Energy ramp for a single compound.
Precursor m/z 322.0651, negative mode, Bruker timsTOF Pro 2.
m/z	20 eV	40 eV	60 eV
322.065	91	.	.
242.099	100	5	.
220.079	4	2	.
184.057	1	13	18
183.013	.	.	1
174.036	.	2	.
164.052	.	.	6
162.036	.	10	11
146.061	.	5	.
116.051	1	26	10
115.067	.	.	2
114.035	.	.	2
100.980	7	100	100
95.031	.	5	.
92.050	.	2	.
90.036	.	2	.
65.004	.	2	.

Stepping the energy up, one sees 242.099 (C15H13FNO-) lose its lead to 100.980 (C4H2ClO-).
Precursor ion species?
[M-H]-
Which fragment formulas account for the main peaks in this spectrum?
242.099 C15H13FNO-, 184.057 C12H7FN-, 162.036 C9H5FNO-, 116.051 C8H6N-, 100.980 C4H2ClO-
Empirical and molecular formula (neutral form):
C16H15ClFNO3
Which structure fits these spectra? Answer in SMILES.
O=C(NC1(c2cccc(F)c2)CCOCC1)c1ccoc1Cl
